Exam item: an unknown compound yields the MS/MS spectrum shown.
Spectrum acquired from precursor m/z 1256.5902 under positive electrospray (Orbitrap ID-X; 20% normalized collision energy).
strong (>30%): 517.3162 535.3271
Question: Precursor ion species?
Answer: [M+NH4]+
Question: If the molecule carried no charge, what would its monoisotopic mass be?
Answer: 1238.5568
Question: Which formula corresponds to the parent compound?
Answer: C57H90O29
Question: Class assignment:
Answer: Prenol lipids / Terpene glycosides
Question: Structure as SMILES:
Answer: CC1OC(OC2C(OC(=O)C34CCC(C)(C)CC3C3=CCC5C6(C)CC(O)C(OC7OC(CO)C(O)C(O)C7O)C(CO)(C(=O)O)C6CCC5(C)C3(C)CC4O)OCC(O)C2O)C(O)C(O)C1OC1OCC(O)C(OC2OCC(O)(CO)C2O)C1O
Question: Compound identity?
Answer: Platyconic acid A
Question: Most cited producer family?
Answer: Campanulaceae
